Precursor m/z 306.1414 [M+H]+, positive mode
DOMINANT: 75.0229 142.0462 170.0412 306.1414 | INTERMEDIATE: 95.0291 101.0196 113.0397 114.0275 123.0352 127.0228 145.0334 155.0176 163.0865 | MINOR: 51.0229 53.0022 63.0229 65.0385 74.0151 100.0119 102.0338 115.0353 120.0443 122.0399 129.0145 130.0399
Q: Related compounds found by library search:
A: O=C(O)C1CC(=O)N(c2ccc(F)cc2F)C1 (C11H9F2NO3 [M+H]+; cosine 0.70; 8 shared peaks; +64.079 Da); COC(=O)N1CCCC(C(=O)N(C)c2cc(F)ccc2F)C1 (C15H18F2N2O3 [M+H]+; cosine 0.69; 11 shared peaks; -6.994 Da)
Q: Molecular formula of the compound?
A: C16H17F2N3O
Q: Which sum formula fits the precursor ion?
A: C16H18F2N3O+
Q: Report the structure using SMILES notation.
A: c1c(F)ccc(F)c1N(C)C(=O)c1c2c(nn1C)CCCC2
Q: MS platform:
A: Orbitrap ID-X, MSn scans merged into one pseudo-MS2
Q: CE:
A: merged NCE 20/40/45/60
